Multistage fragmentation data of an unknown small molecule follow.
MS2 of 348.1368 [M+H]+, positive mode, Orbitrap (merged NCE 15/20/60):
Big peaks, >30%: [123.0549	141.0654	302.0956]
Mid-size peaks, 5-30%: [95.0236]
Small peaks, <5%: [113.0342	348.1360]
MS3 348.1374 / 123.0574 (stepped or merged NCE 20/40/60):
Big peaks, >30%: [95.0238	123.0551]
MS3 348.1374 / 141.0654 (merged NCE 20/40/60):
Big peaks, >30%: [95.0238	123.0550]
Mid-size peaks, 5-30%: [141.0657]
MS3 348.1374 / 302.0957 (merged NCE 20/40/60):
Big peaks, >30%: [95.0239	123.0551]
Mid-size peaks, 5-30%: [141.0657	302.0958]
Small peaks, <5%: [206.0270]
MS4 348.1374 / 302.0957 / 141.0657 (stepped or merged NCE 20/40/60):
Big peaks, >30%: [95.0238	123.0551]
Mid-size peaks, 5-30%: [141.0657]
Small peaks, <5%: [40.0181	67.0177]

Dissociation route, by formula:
C17H22N3O3S+, minus C2H6O gives C15H16N3O2S+
1. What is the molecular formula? C17H21N3O3S
2. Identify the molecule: ethyl 2-{[(1-ethyl-1H-pyrazol-3-yl)carbonyl]amino}-4,5,6,7-tetrahydro-1-benzothiophene-3-carboxylate
3. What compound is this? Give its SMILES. CCOC(=O)c1c(NC(=O)c2ccn(CC)n2)sc2c1CCCC2
